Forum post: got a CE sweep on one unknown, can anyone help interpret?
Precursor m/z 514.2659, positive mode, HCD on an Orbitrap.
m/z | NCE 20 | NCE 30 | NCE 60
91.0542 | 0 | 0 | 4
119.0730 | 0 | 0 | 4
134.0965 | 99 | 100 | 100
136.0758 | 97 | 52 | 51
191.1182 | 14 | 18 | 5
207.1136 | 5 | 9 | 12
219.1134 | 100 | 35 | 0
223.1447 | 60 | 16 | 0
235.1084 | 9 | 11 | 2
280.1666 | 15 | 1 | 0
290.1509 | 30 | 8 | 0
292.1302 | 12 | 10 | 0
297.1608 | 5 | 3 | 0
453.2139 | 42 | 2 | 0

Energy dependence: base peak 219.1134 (C12H15N2O2+) at low CE -> 134.0965 (C9H12N+) at high CE.
{"adduct": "[M+H]+", "fragments": "453.2139 C24H29N4O5+, 292.1302 C14H18N3O4+, 290.1509 C15H20N3O3+, 280.1666 C14H22N3O3+, 235.1084 C12H15N2O3+, 223.1447 C12H19N2O2+, 219.1134 C12H15N2O2+, 207.1136 C11H15N2O2+", "formula": "C26H35N5O6", "smiles": "CN(C(=O)CNC(=O)C(C)NC(=O)C(N)Cc1ccc(O)cc1)C(Cc1ccccc1)C(=O)NCCO", "name": "DAMGO"}
